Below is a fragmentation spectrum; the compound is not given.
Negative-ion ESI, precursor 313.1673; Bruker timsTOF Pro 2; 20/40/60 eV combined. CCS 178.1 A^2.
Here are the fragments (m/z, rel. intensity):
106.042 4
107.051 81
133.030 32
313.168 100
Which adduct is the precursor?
[M-H]-
Elemental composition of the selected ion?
C17H21N4O2-
How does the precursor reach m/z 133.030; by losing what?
C9H16N4
Formula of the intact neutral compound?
C17H22N4O2
Elucidated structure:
Cn1cc(N2CCCC(NC(=O)Cc3ccccc3O)C2)cn1
